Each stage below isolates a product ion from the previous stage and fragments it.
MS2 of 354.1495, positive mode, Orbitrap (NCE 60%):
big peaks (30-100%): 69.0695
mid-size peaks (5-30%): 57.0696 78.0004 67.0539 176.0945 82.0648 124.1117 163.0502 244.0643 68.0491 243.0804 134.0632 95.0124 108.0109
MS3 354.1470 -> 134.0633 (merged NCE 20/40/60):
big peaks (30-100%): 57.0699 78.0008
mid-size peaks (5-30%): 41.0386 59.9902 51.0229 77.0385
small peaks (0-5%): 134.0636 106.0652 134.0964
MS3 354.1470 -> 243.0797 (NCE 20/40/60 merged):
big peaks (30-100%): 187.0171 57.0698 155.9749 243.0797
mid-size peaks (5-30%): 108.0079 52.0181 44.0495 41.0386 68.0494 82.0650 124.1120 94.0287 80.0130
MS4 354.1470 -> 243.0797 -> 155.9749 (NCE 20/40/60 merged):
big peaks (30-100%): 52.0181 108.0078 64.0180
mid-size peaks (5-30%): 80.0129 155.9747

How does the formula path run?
C16H24N3O4S+ -(C11H12N2O3)-> C5H12NOS+
What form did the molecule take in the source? [M+H]+
Formula: C16H23N3O4S
Connectivity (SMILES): CCCCN(C)S(=O)(=O)c1cc(-c2nnc(C3CCCC3)o2)co1
Name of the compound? N-butyl-4-(5-cyclopentyl-1,3,4-oxadiazol-2-yl)-N-methylfuran-2-sulfonamide
